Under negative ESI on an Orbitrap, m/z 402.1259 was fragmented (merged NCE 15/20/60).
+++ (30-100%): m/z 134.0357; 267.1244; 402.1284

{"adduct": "[M+Cl]-", "candidate_formulas": "C17H25N3O4S (-0.2 ppm), C12H23ClF5N5 (+0.8 ppm), C9H25Cl2F2N9 (-3.6 ppm), C12H20F3N7O3 (-4.0 ppm), C23H20F3N (+4.7 ppm); 37 CHNOPSFCl formulas within 5 ppm", "formula": "C17H25N3O4S", "groups": "sulfonamide; urea; benzene ring; piperidine", "smiles": "CNS(=O)(=O)C1CCN(C(=O)NC2COc3c(C)cccc3C2)CC1"}
